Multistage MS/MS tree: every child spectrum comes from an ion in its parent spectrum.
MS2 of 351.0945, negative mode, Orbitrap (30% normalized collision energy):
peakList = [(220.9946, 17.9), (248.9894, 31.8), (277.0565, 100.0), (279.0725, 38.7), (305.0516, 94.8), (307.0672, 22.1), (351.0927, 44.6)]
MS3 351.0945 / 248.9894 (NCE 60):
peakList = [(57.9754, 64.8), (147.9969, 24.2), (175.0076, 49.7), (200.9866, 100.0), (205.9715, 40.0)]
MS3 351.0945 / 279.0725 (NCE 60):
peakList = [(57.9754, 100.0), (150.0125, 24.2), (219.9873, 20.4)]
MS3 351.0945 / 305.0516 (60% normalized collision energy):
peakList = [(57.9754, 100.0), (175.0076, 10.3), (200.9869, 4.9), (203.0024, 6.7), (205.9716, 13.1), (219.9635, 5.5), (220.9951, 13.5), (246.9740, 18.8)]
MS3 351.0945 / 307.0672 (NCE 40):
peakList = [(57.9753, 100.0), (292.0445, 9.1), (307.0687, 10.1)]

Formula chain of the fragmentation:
C15H19N4O2S2-, minus C2H6O gives C13H13N4OS2-
C15H19N4O2S2-, minus C2H4O gives C13H15N4OS2-
{"adduct": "[M-H]-", "formula": "C15H20N4O2S2", "smiles": "CCCCN1CNc2c(C(=O)OCC)sc3nc(SC)nc1c23"}
